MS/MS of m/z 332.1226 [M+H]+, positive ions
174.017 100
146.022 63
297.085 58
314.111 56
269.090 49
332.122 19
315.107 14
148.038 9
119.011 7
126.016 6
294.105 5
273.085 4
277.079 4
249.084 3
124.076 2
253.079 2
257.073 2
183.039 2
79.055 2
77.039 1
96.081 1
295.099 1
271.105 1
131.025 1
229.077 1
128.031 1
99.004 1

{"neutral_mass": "331.1144", "candidate_formulas": "C14H16F3N3O3 (+2.9 ppm), C12H18F5N3S (+3.5 ppm), C10H23Cl2N5O3 (-7.5 ppm); 57 CHNOPSFCl formulas within 10 ppm", "formula": "C14H16F3N3O3", "precursor_ion": "C14H17F3N3O3+", "groups": "amide, alcohol, pyridine, piperidine, trifluoromethyl", "smiles": "NC(=O)CC1(O)CCCN(C(=O)c2ccncc2C(F)(F)F)C1", "instrument": "Bruker timsTOF Pro 2", "collision_energy": "stepped 20/40/60 eV", "ccs": "166.3"}
